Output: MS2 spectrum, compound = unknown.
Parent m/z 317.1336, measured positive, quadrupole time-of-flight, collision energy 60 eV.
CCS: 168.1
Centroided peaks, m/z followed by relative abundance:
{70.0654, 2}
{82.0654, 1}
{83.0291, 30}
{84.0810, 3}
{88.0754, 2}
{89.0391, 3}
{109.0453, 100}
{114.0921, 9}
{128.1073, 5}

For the [M+H]+ case the neutral comes to 317.1336 - 1.0073 = 316.1263 Da.
Formula: C14H21FN2O3S, +2.0 ppm, RDBE 5 (one of 51 candidates at 10 ppm).
The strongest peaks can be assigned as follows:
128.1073 C7H14NO+, loss of C7H8FNO2S
114.0921 C6H12NO+, loss of C8H10FNO2S
109.0453 C7H6F+, loss of C7H16N2O3S; fluorobenzyl
89.0391 C7H5+, loss of C7H17FN2O3S
84.0810 C5H10N+, loss of C9H12FNO3S
Solution: 5-fluoro-2-methyl-N-[2-(morpholin-4-yl)propyl]benzene-1-sulfonamide (C14H21FN2O3S), SMILES Cc1ccc(F)cc1S(=O)(=O)NCC(C)N1CCOCC1.
